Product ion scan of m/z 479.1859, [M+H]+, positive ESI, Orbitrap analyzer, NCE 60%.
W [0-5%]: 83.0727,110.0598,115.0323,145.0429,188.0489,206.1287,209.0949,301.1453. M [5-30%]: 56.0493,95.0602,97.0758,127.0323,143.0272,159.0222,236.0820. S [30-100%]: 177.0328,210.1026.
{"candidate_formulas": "C24H26N6O3S (-0.2 ppm), C18H33F3N2O5S2 (+0.7 ppm), C27H22F4N4 (+1.2 ppm); 147 CHNOPSFCl formulas within 5 ppm", "formula": "C24H26N6O3S", "fragments": "210.1026 C13H12N3+, 159.0222 C5H7N2O2S+, 143.0272 C5H7N2OS+, 97.0758 C5H9N2+, 56.0493 C3H6N+", "groups": "amide; sulfonamide; benzene ring; piperidine; imidazole", "name": "N-[4-(1H-1,3-BENZODIAZOL-2-YL)PHENYL]-1-[(1-ETHYL-1H-IMIDAZOL-4-YL)SULFONYL]PIPERIDINE-3-CARBOXAMIDE", "smiles": "CCn1cnc(S(=O)(=O)N2CCCC(C(=O)Nc3ccc(-c4nc5ccccc5[nH]4)cc3)C2)c1"}
